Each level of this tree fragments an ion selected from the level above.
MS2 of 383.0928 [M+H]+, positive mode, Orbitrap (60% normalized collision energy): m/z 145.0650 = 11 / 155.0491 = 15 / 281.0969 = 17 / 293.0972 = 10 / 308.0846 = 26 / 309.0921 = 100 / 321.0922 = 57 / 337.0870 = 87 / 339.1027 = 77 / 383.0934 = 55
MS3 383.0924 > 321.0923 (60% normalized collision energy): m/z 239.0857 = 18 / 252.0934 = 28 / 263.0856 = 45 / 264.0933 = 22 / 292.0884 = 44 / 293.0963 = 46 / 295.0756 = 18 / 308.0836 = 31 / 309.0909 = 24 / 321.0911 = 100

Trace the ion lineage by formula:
C24H15O5+ -(CH2O3)-> C23H13O2+
Which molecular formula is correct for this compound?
C24H14O5
Please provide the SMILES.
O=C1OC2(c3ccc(O)cc3Oc3cc(O)ccc32)c2cccc3cccc1c23
What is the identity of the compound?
Resorcinolnaphthalein
